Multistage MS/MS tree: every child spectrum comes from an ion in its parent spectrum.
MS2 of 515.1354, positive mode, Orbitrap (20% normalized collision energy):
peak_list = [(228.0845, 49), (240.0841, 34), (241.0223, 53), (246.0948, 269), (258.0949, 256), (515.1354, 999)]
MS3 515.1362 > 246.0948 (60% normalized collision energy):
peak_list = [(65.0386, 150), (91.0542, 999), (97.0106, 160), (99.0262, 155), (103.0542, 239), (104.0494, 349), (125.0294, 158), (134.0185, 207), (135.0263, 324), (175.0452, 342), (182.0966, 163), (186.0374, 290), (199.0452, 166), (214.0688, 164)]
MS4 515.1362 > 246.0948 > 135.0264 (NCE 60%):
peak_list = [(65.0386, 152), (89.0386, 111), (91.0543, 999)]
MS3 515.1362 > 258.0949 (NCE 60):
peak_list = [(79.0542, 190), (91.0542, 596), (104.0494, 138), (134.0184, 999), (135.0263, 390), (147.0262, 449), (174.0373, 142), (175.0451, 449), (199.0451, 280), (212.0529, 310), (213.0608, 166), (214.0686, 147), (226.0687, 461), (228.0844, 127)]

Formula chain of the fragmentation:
C25H22F3N4O3S+ -(C11H6F3N3O2)-> C14H16NOS+
C25H22F3N4O3S+ -(C10H6F3N3O2)-> C15H16NOS+
Adduct: [M+H]+. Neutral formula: C25H21F3N4O3S. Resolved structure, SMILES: o1nc(-c2cccc(C(=O)NCC3(c4nc(-c5ccccc5)cs4)CCOCC3)c2)nc1C(F)(F)F.
